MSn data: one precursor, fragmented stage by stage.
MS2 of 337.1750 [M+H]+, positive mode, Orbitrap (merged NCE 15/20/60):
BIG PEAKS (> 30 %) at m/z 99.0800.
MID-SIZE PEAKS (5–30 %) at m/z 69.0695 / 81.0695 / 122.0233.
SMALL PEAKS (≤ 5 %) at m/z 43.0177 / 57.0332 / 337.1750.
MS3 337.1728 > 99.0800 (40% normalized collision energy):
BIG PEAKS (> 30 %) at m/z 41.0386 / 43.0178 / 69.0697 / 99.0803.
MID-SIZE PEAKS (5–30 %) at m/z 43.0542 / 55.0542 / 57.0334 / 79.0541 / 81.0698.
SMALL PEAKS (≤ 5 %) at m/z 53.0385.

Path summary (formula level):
C17H25N2O5+ -(C11H14N2O4)-> C6H11O+
Question: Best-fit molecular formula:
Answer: C17H24N2O5
Question: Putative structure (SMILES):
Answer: COC(=O)CCCNC(=O)c1ccc(OCC2CCOCC2)nc1
